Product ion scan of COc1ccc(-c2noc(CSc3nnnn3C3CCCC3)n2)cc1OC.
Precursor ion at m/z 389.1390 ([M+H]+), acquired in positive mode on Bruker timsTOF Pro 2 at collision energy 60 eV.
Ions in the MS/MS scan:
71.9902	16
87.0011	45	C2H3N2S+
110.0364	15
115.0077	100	C2H3N4S+
125.0600	44	C7H9O2+
152.0710	37
177.0663	26	C9H9N2O2+
179.0820	15	C9H11N2O2+
CCS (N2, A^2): 196.5
